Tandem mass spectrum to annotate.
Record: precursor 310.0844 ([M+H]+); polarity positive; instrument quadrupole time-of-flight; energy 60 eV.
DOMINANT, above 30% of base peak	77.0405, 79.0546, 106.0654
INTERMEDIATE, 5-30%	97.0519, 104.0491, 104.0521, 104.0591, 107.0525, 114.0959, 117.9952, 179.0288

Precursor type [M+H]+; M(neutral) = 310.0844 - 1.0073 = 309.0771 Da.
56 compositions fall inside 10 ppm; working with C13H15N3O4S (-3.9 ppm; RDBE 8).
Diagnostic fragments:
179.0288 C8H7N2OS+, loss of C5H9NO3
117.9952 C3H4NO2S+, loss of C10H12N2O2
106.0654 C7H8N+, loss of C6H8N2O4S
104.0491 C7H6N+, loss of C6H10N2O4S
97.0519 C5H7NO+, loss of C8H9N2O3S
79.0546 C6H7+, loss of C7H9N3O4S
Explained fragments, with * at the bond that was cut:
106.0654 *NC(*)c1ccccc1
104.0491 *NC(*)c1ccccc1
97.0519 *c1c(C)noc1C
79.0546 *c1ccccc1
The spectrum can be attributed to 2-(3,5-dimethyl-1,2-oxazole-4-sulfonamido)-2-phenylacetamide, C13H15N3O4S, Cc1noc(C)c1S(=O)(=O)NC(C(N)=O)c1ccccc1.
